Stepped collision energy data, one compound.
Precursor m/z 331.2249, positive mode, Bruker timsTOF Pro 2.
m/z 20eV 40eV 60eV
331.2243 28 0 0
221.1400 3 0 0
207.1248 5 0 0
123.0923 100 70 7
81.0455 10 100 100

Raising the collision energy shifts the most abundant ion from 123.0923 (C7H11N2+) to 81.0455 (C4H5N2+).
1. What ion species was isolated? [M+H]+
2. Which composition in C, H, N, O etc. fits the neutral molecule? C17H26N6O
3. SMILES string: CNC(=O)C1CN(Cc2cnn(C(C)C)c2)CC1c1cnn(C)c1
